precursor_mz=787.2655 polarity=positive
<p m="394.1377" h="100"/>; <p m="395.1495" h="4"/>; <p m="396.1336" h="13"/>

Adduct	[2M+H]+
Formula	C17H23N5O2S2
Instrument	Bruker timsTOF Pro 2
Collision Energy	20 eV
Ccs	263.0
